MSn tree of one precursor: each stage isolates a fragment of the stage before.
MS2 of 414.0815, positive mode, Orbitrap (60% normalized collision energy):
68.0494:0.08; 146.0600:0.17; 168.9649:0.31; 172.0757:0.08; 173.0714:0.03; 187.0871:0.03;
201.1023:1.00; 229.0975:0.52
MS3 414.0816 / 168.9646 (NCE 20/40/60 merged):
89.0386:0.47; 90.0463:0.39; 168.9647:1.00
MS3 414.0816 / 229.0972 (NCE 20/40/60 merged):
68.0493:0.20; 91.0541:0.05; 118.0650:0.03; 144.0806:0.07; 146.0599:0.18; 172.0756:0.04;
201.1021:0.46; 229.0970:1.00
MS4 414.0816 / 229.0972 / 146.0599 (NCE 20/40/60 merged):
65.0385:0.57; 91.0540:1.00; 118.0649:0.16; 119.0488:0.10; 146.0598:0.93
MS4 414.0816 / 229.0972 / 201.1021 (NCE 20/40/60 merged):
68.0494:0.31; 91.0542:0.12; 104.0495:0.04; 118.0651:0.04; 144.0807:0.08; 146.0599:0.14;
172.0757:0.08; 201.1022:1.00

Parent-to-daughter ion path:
C20H21BrN3O2+, minus C13H15N3O2 gives C7H6Br+
C20H21BrN3O2+, minus C7H8BrN gives C13H13N2O2+, minus C4H5NO gives C9H8NO+
C20H21BrN3O2+, minus C7H8BrN gives C13H13N2O2+, minus CO gives C12H13N2O+
Adduct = [M+H]+
Formula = C20H20BrN3O2
Smiles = Cc1cccc2c(=O)n(C)c(CCC(=O)NCc3ccc(Br)cc3)nc12
Name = N-[(4-BROMOPHENYL)METHYL]-3-(3,8-DIMETHYL-4-OXO-3,4-DIHYDROQUINAZOLIN-2-YL)PROPANAMIDE
